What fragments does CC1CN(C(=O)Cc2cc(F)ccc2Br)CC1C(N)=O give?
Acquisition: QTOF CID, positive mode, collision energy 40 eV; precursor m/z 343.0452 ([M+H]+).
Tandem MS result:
**TALL, over 30%** 186.9556	112.0764	84.0815
**MEDIUM, 5 to 30%** 129.1026	83.0498
**SHORT, up to 5%** 82.0658	100.0768	108.0370
CCS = 166.0
